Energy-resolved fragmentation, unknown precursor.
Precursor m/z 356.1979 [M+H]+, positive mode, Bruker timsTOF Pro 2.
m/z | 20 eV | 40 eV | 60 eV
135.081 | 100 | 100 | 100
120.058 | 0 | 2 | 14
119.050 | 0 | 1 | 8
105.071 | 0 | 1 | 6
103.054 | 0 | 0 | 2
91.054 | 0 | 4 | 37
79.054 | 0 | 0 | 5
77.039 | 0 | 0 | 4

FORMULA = C20H25N3O3
SMILES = C(=O)(CN(C)Cc1ccc(OC)c(C)c1)Nc1ccc(NC(C)=O)cc1
